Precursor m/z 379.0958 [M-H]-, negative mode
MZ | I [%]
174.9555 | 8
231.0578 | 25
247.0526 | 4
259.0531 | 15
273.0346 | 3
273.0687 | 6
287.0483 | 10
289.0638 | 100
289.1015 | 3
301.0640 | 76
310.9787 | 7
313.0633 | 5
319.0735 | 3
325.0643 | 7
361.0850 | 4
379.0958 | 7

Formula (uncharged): C19H21ClO6. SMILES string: OCC1OC(c2ccc(Cl)c(Cc3ccc(O)cc3)c2)C(O)C(O)C1O. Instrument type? Orbitrap ID-X. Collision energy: NCE 30%.
